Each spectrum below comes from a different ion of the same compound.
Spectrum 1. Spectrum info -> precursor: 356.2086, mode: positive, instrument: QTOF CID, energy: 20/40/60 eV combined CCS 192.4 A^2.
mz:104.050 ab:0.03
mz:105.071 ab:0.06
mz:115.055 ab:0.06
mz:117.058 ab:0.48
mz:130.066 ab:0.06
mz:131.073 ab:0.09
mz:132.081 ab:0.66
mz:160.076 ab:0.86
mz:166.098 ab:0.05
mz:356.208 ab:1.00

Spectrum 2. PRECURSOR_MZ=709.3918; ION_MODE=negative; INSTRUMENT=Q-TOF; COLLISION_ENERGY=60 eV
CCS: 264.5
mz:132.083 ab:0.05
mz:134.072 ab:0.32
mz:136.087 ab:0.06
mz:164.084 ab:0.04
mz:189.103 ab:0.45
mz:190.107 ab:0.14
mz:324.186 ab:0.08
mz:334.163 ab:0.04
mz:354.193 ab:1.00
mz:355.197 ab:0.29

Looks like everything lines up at 355.2013 from 356.2086 as [M+H]+, 355.1995 from 709.3918 as [2M-H]- neutral.
Composition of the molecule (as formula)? C19H25N5O2. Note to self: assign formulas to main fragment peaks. from the [M+H]+ precursor, 160.076 C10H10NO+, 132.081 C9H10N+, 131.073 C9H9N+, 117.058 C8H7N+, 115.055 C9H7+. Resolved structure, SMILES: Cc1n[nH]c(C2CCOC2CN(C)C(=O)c2ccc(C3CC3)nc2C)n1.
